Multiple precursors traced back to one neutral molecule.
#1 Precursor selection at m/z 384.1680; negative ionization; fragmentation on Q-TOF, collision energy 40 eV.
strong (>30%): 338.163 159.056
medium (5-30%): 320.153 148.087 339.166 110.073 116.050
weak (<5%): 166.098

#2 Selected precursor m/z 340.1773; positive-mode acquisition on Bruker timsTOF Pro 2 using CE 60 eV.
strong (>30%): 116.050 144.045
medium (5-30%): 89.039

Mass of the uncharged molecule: 339.1698 from 384.1680 as [M+HCOO]-; 339.1700 from 340.1773 as [M+H]+.
Q: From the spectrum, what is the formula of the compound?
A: C18H21N5O2
Q: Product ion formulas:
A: from the [M+H]+ precursor, 144.045 C9H6NO+; 116.050 C8H6N+
Q: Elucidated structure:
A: Cn1cnnc1C1CC(O)C(CNC(=O)c2cc3ccccn3c2)C1
